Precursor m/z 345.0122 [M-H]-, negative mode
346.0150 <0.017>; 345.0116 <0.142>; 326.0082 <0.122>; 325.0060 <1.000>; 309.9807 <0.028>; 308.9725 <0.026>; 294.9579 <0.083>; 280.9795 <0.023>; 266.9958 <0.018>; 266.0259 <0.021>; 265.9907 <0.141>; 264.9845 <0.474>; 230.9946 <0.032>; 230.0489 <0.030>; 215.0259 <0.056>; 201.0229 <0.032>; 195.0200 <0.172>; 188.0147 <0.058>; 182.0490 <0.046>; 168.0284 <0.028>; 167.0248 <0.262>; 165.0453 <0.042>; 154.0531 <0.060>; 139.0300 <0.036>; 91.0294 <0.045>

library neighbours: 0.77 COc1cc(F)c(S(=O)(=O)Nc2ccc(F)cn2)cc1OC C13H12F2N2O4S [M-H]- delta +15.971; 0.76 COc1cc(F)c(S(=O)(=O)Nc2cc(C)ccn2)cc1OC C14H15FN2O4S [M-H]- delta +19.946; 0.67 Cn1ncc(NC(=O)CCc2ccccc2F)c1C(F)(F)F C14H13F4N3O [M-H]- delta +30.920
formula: C13H12ClFN2O4S
fragments: 325.0060 C13H10ClN2O4S-, 294.9579 C11H4ClN2O4S-, 264.9845 C11H6ClN2O2S-
neutral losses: FH (hydrogen fluoride) to 325.0060
smiles: N(c1ncccc1Cl)S(=O)(=O)c1cc(OC)c(OC)cc1F
instrument: Bruker timsTOF Pro 2
collision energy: 20/40/60 eV combined
ccs: 271.8
